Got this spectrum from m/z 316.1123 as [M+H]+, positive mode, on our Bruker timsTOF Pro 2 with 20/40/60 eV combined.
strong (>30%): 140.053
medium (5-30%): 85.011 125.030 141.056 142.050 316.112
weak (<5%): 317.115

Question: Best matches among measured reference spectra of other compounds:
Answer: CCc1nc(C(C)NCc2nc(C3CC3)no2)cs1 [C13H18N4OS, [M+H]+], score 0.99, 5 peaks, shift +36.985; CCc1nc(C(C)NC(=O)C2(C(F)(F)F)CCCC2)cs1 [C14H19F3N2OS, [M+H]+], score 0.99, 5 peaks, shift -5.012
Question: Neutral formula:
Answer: C16H17N3O2S
Question: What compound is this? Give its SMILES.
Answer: CCc1nc(C(C)NC(=O)COc2ccccc2C#N)cs1
